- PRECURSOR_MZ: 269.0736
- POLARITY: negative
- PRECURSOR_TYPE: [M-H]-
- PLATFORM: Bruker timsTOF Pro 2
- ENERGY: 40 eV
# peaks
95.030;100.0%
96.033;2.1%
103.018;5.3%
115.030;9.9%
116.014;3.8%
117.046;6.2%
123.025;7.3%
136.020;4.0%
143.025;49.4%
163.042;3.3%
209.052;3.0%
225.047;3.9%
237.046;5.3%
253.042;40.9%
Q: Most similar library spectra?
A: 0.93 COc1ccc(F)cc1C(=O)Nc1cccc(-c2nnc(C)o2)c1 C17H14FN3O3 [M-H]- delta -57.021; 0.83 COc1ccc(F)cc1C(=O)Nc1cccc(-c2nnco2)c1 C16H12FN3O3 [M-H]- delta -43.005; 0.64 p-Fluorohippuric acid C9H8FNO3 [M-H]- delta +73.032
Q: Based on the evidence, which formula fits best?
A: C15H11FN2O2
Q: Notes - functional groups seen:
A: amide, methoxy, nitrile, benzene ring, aryl fluoride
Q: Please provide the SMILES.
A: COc1ccc(F)cc1C(=O)Nc1ccc(C#N)cc1
Q: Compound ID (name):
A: N-(4-cyanophenyl)-5-fluoro-2-methoxybenzamide
